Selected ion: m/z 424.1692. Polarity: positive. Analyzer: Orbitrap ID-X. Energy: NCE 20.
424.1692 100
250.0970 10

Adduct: [M+H]+
Candidate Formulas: C21H19F2N7O (0.0 ppm), C19H28ClF2NO5 (-1.1 ppm), C16H29ClF3NO6 (-3.8 ppm), C23H28ClF2NS (+4.8 ppm); 82 CHNOPSFCl formulas within 5 ppm
Formula: C21H19F2N7O
Fragments: 250.0970 C15H12N3O+
Rdbe: 15
Groups: amide, benzene ring, pyridine, pyrazole
Smiles: Cc1nn(C)c2nc(-c3ccccc3)cc(C(=O)N3CCn4c(nnc4C(F)F)C3)c12
